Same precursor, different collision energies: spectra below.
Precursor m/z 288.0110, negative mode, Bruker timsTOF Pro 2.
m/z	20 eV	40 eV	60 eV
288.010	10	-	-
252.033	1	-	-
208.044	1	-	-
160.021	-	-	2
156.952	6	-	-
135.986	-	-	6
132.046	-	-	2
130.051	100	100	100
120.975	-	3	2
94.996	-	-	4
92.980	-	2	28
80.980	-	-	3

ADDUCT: [M-H]-
FORMULA: C11H12ClNO4S
SMILES: O=C(O)C1CN(C(=O)Cc2ccc(Cl)s2)CCO1
